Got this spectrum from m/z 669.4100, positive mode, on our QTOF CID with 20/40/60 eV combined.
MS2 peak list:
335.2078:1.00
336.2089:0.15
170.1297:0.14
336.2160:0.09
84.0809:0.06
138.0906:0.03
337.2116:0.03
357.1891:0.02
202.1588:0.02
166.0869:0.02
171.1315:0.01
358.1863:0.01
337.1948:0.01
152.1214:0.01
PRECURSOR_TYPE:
[2M+H]+
Empirical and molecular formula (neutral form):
C17H26N4O3
Any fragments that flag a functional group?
84.0809 = tetrahydropyridinium (piperidine type)
Determine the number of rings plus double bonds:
7
Elucidated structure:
CCc1noc(CC)c1CC(=O)N1CCCC(N2CCNC2=O)C1
